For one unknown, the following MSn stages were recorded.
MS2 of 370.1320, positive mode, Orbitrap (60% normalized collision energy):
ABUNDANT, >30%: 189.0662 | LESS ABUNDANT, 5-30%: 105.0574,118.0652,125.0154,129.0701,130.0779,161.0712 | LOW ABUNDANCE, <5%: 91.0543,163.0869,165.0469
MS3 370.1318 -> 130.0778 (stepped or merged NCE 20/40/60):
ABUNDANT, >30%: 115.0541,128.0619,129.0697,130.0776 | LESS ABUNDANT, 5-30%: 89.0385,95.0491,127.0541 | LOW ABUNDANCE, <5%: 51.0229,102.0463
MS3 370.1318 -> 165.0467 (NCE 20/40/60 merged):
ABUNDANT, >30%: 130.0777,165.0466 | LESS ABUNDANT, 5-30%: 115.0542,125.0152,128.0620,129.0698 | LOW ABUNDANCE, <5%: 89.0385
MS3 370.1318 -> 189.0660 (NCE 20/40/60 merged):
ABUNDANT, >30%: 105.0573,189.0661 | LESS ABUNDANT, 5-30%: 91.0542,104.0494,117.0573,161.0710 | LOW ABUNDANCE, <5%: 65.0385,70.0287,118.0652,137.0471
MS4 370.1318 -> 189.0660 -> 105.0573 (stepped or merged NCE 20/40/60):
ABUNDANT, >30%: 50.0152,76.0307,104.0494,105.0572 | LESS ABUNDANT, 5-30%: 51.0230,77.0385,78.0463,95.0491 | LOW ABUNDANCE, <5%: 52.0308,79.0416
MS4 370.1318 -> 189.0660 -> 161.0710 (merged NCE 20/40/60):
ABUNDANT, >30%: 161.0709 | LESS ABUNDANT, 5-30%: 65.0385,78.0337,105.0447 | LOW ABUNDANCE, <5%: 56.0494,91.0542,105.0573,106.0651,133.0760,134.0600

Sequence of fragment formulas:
C20H21ClN3O2+ -(C10H11ClN3O2)-> C10H10+
C20H21ClN3O2+ -(C10H11N3O2)-> C10H10Cl+
C20H21ClN3O2+ -(C10H12ClN)-> C10H9N2O2+ -(C3H2NO2)-> C7H7N+
C20H21ClN3O2+ -(C10H12ClN)-> C10H9N2O2+ -(CO)-> C9H9N2O+
ADDUCT	[M+H]+
FORMULA	C20H20ClN3O2
SMILES	O=C1NCCN1c1ccc(C(=O)N2CCCC2c2cccc(Cl)c2)cc1
